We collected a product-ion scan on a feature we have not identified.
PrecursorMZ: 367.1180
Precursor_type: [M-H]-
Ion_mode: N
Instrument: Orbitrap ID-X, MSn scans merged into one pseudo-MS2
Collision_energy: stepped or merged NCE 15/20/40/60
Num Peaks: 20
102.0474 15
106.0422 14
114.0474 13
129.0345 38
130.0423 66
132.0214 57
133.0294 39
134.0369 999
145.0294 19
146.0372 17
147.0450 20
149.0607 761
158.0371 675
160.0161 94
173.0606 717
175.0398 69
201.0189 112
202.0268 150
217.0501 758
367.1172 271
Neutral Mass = 368.1260
Precursor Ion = C21H19O6-
Fragments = 217.0501 C12H9O4-, 173.0606 C11H9O2-, 158.0371 C10H6O2-, 149.0607 C9H9O2-, 134.0369 C8H6O2-
Formula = C21H20O6
Rdbe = 12
Class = Linear diarylheptanoids
Np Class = Shikimates and Phenylpropanoids / Diarylheptanoids / Linear diarylheptanoids
Groups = ketone; phenol; methoxy; benzene ring
Smiles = COc1cc(C=CC(=O)CC(=O)C=Cc2ccc(O)c(OC)c2)ccc1O
Name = curcumin
